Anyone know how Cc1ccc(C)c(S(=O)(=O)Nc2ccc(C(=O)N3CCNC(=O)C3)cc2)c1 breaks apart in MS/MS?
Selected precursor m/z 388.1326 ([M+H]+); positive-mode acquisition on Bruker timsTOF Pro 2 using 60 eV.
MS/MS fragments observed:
large	105.070 [C8H9+]
medium	77.039 [C6H5+], 79.054 [C6H7+], 91.042 [C6H5N+], 103.054 [C8H7+], 119.037 [C7H5NO+]
Ion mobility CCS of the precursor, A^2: 199.5
